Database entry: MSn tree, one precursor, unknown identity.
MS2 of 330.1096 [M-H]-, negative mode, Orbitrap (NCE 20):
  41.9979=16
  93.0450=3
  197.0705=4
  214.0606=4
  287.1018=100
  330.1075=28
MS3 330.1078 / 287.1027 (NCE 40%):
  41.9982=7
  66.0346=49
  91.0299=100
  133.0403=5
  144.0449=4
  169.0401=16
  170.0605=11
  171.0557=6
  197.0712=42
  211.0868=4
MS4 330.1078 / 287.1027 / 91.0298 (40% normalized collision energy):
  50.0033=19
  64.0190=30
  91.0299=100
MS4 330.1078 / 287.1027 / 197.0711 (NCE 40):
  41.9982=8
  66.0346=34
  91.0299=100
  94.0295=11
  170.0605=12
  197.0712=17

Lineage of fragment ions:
C16H16N3O5-, minus CHNO gives C15H15N2O4-, minus C10H12O4 gives C5H3N2-
Which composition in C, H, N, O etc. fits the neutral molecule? C16H17N3O5. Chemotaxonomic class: Pyrimidine 2-deoxyribonucleosides. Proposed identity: N4-Benzoyl-2'-deoxycytidine. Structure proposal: O=C(Nc1ccn(C2CC(O)C(CO)O2)c(=O)n1)c1ccccc1.
